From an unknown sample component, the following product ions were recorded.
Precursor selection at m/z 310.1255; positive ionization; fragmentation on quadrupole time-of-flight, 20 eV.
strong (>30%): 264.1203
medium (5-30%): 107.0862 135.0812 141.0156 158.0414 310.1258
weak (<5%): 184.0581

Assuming [M+H]+, what neutral mass results? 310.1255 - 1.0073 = 309.1182 Da.
Candidate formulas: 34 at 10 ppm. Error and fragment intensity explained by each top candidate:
C11H15N7O4 -1.1 ppm, 100%
C13H18F3NO4 -1.8 ppm, 100%
C16H17F2NO3 +1.9 ppm, 100%
C9H14F3N7O2 +6.8 ppm, 100%
C9H20FN7S2 -7.6 ppm, 100%
Fragment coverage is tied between C16H17F2NO3 and C11H15N7O4; the assignment is C16H17F2NO3 (+1.9 ppm, RDBE 8).
Interpretation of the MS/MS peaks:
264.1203 C15H16F2NO+, loss of formic acid (or H2O + CO) (CH2O2)
158.0414 C7H6F2NO+, loss of C9H12O2
141.0156 C7H3F2O+, loss of C9H15NO2
In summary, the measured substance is O=C(O)C1CC2CCCCC2N1C(=O)c1cc(F)ccc1F, of composition C16H17F2NO3.
